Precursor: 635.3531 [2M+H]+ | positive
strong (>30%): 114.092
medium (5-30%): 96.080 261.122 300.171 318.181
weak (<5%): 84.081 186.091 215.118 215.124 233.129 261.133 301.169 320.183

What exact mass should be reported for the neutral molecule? 317.1739. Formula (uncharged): C17H23N3O3. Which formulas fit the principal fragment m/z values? 318.181 C17H24N3O3+, 300.171 C17H22N3O2+, 261.122 C14H17N2O3+, 114.092 C6H12NO+, 96.080 C6H10N+. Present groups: amide; alcohol; tertiary amine; benzene ring; piperidine. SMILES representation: O=C(CN1CCCC(O)C1)Nc1cccc(C(=O)NC2CC2)c1. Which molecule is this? N-cyclopropyl-3-[2-(3-hydroxypiperidin-1-yl)acetamido]benzamide. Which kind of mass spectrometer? Bruker timsTOF Pro 2. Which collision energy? 60 eV. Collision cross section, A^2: 251.4.
